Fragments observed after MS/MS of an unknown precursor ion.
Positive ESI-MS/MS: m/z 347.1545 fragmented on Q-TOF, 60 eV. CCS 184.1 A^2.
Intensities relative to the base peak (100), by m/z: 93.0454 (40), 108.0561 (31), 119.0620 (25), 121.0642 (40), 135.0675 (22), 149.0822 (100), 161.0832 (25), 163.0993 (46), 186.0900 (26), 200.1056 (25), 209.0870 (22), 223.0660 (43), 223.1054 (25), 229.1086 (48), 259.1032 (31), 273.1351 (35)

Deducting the [M+H]+ adduct from the precursor gives 347.1545 - 1.0073 = 346.1472 Da.
Within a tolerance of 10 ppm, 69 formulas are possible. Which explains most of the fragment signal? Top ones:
C17H22N4O2S +2.5 ppm, 100%
C15H24FN2O4P +4.2 ppm, 100%
C13H22N4O7 -4.7 ppm, 96%
Fragment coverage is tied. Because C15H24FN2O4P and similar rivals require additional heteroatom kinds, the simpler C17H22N4O2S is chosen (+2.5 ppm; RDBE 9).
The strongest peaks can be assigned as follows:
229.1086 C12H13N4O+, loss of C5H10OS
223.0660 C9H11N4OS+, loss of C8H12O
163.0993 C8H11N4+, loss of C9H12O2S
149.0822 C7H9N4+, loss of C10H14O2S
121.0642 C8H9O+, loss of C9H14N4OS
Pretty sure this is Cc1ccc(C2CN(c3cc(N4CCSCC4)ncn3)CCO2)o1 - formula checks out as C17H22N4O2S.
